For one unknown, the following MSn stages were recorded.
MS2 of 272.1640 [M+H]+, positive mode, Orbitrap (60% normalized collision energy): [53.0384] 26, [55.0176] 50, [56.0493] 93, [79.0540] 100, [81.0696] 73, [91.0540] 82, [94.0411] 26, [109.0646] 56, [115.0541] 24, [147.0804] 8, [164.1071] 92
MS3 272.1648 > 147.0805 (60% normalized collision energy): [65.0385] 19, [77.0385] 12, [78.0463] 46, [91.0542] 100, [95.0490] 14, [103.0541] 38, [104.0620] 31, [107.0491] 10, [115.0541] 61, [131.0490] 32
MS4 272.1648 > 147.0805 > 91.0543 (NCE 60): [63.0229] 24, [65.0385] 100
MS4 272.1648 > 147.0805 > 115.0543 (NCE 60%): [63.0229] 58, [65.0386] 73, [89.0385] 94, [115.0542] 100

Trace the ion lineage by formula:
C17H22NO2+ -(C7H11NO)-> C10H11O+ -(C3H4O)-> C7H7+
C17H22NO2+ -(C7H11NO)-> C10H11O+ -(CH4O)-> C9H7+
1. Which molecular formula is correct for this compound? C17H21NO2
2. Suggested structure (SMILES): COc1ccc(C2(NC(=O)C3CC3C3CC3)CC2)cc1
